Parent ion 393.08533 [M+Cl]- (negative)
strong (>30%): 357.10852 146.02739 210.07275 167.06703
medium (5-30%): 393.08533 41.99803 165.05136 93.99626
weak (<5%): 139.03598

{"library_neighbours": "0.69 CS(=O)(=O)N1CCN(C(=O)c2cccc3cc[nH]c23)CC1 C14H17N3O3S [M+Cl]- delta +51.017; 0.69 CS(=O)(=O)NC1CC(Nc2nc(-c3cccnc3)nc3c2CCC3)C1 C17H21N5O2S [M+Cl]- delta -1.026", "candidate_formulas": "C16H20F2N2O3S (-1.0 ppm), C13H27ClN2O3S2 (+2.1 ppm), C17H24FO3PS (-2.4 ppm), C15H19FN2O7 (-4.7 ppm); 48 CHNOPSFCl formulas within 5 ppm", "formula": "C16H20F2N2O3S", "fragments": "357.10852 C16H19F2N2O3S-; 146.02739 C5H8NO2S-; 41.99803 CNO-", "neutral_losses": "ClH (hydrogen chloride) to 357.10852", "smiles": "CC1(c2ccc(F)c(F)c2)CC1C(=O)NC1CC(NS(C)(=O)=O)C1", "instrument": "Orbitrap ID-X", "collision_energy": "merged NCE 20/30/60"}
